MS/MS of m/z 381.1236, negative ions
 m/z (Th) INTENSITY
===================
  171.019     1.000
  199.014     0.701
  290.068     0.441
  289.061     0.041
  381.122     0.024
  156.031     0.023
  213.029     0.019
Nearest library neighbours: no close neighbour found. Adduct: [M-H]-. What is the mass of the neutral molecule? 382.1317. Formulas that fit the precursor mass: C24H18N2O3 (-2.3 ppm), C17H23N2O6P (+3.9 ppm), C13H20F6N2O4 (-4.8 ppm); 65 CHNOPSFCl formulas within 5 ppm. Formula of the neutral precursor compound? C24H18N2O3. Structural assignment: N#Cc1c[nH]c2cc(OCc3ccccc3)c(OCc3ccccc3)cc2c1=O. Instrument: Orbitrap ID-X. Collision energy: NCE 20/30/60 merged.
